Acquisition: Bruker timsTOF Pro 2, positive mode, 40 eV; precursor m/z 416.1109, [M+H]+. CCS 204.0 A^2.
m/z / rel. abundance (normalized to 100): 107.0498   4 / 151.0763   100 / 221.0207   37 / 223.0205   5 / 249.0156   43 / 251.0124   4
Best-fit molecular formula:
C20H21N3O3S2
Proposed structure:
COc1ccc(CNC(=O)CSc2ncnc3sc4c(c23)CCC4)cc1OC
